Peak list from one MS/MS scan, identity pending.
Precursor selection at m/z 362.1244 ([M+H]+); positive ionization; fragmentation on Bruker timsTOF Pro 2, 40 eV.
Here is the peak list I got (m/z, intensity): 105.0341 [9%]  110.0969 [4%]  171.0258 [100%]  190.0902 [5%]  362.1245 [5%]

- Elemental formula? C16H21F2NO4S
- Enter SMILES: CS(=O)(=O)CCC1CCCCN1Cc1cccc2c1OC(F)(F)O2
